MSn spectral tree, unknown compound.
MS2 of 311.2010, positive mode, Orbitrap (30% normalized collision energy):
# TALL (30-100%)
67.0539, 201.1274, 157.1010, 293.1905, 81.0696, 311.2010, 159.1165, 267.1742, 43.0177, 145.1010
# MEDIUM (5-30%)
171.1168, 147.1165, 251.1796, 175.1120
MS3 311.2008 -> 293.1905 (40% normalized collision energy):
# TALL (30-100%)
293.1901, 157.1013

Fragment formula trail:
C21H27O2+ -(H2O)-> C21H25O+
{"adduct": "[M+H-2H2O]+", "formula": "C21H30O4", "class": "Oxosteroids", "smiles": "C1(O)CC2(C)C(C(C)=O)=CCC2C2CC=C3CC(O)CC(O)C3(C)C12"}
